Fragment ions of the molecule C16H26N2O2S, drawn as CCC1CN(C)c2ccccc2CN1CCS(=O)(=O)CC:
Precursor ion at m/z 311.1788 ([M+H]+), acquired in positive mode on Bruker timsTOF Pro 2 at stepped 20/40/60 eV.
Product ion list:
Ion at 82.0656, int. 282 = C5H8N+;
Ion at 96.0813, int. 157 = C6H10N+;
Ion at 118.0657, int. 199 = C8H8N+;
Ion at 120.0811, int. 151 = C8H10N+;
Ion at 134.0967, int. 751 = C9H12N+;
Ion at 144.0812, int. 252 = C10H10N+;
Ion at 158.0967, int. 178 = C11H12N+;
Ion at 162.1279, int. 399 = C11H16N+;
Ion at 174.1278, int. 763 = C12H16N+;
Ion at 176.1436, int. 142 = C12H18N+;
Ion at 190.0898, int. 423 = C8H16NO2S+;
Ion at 311.1787, int. 999 = C16H27N2O2S+
